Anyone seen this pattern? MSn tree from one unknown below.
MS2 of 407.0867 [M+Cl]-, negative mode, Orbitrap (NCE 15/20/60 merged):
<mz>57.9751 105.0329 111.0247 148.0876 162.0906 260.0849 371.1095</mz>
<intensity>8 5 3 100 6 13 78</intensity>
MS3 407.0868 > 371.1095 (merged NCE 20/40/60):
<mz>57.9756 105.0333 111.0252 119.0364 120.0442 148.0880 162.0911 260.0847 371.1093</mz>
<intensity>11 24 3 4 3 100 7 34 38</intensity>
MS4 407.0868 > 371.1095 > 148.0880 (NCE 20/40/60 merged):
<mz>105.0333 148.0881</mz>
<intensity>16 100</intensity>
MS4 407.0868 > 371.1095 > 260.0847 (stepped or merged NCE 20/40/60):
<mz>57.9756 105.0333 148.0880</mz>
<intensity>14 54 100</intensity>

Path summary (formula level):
C17H17ClFN6OS- -(ClH)-> C17H16FN6OS- -(C6H4FO)-> C11H12N6S-
- Predicted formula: C17H17FN6OS
- Write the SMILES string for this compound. CC(C)Cc1cc(-c2nn3c(COc4ccc(F)cc4)nnc3s2)n[nH]1
